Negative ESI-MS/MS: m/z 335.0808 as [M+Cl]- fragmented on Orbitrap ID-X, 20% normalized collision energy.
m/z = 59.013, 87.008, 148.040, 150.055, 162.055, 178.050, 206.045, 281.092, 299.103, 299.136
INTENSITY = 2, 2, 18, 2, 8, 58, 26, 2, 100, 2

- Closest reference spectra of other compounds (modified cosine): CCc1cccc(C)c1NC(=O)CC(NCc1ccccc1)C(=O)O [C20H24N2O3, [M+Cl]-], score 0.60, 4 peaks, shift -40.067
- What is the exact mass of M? 300.1110
- Candidate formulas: C16H16N2O4 (+1.3 ppm), C11H19F3N2O2S (-1.8 ppm), C13H17FN2O5 (-2.5 ppm); 21 CHNOPSFCl formulas within 5 ppm
- Which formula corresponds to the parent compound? C16H16N2O4
- Which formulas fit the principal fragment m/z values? 299.103 C16H15N2O4-
- Which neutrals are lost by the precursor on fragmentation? ClH (hydrogen chloride) to 299.103
- Compound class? Benzenoids > Benzene and substituted derivatives
- What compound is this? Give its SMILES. N(C(=O)C(O)C(O)C(=O)Nc1ccccc1)c1ccccc1
- Known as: 2,3-dihydroxy-N,N'-diphenylbutanediamide
